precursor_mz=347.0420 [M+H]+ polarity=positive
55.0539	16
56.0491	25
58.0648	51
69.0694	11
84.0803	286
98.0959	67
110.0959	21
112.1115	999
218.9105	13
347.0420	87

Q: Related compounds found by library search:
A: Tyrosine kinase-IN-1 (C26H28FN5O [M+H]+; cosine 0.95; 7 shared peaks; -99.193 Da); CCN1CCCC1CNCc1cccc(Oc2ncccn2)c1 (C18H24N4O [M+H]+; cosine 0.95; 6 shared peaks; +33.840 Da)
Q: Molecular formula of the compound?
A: C13H19BrN2O2S
Q: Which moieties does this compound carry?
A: tertiary amine; sulfonamide; benzene ring; pyrrolidine; aryl bromide
Q: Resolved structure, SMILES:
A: CCN1CCCC1CNS(=O)(=O)c1ccc(Br)cc1
Q: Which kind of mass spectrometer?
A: Orbitrap ID-X
Q: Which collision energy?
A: NCE 45
